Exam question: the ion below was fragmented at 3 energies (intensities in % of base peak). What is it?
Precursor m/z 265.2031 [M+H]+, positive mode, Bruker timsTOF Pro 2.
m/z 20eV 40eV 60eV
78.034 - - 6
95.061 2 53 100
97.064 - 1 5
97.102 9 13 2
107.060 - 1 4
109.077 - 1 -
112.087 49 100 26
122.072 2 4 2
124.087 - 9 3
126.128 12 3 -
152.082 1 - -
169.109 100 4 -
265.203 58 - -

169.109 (C7H13N4O+) is most intense at low collision energy but is overtaken by 95.061 (C5H7N2+) at high collision energy.
Formula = C14H24N4O
Smiles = Cc1n[nH]c(C)c1NC(=O)CNC1CCCC1(C)C
Name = N-(3,5-dimethyl-1H-pyrazol-4-yl)-2-[(2,2-dimethylcyclopentyl)amino]acetamide
